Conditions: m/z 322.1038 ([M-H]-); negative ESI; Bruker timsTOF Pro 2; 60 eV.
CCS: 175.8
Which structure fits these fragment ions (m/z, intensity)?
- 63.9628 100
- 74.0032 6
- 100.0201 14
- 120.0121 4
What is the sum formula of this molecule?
C15H18FN3O2S
2D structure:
N#Cc1ccc(CN2CCC(S(=O)(=O)NC3CC3)C2)c(F)c1
